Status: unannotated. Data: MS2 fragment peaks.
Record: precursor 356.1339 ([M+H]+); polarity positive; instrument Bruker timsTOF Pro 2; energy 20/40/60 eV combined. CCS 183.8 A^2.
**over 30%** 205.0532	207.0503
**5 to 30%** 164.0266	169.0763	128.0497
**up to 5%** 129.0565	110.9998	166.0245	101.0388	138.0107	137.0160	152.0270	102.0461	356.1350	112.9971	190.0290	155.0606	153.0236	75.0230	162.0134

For [M+H]+ the neutral molecule weighs 356.1339 - 1.0073 = 355.1266.
formula_candidates=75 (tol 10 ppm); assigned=C17H20ClF2N3O; error=+0.9 ppm; rdbe=8
Main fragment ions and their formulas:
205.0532 C11H10ClN2+, loss of C6H11F2NO
169.0763 C11H9N2+, loss of C6H12ClF2NO
110.9998 C6H4Cl+, loss of C11H17F2N3O
Annotated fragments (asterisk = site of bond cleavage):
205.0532 *Cc1cn(-c2ccccc2Cl)nc1C
169.0763 *Cc1cn(-c2ccccc2*)nc1C
110.9998 *c1ccccc1Cl
Formula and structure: C17H20ClF2N3O; Cc1nn(-c2ccccc2Cl)cc1CN1CCC(O)(C(F)F)CC1
